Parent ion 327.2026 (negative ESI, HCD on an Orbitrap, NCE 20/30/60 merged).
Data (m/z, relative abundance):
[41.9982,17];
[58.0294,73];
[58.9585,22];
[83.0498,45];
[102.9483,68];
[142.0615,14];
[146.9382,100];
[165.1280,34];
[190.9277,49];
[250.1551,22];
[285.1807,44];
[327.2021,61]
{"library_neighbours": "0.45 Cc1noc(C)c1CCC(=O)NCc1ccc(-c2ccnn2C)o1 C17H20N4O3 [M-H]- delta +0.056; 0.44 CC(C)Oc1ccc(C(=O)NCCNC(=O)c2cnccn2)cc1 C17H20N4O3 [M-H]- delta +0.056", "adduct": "[M-H]-", "candidate_formulas": "C15H31ClF2N2O (+1.8 ppm), C15H28N4O4 (-3.6 ppm), C13H27F3N4O2 (+3.9 ppm); 9 CHNOPSFCl formulas within 5 ppm", "formula": "C15H28N4O4", "fragments": "165.1280 C11H17O-, 83.0498 C5H7O-, 58.0294 C2H4NO-", "diagnostic_ions": "41.9982 = cyanate", "class": "Organic acids and derivatives > Carboxylic acids and derivatives > Amino acids, peptides, and analogues", "groups": "carboxylic acid, amide, alcohol, guanidine", "smiles": "CCC(CC)C(NC(C)=O)C1C(N=C(N)N)CC(C(=O)O)C1O", "name": "Peramivir"}
